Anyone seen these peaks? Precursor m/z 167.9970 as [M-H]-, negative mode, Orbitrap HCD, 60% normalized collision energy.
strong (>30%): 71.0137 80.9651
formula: C3H7NO5S
rdbe: 1
name: L-Cysteic acid
smiles: NC(CS(=O)(=O)O)C(=O)O
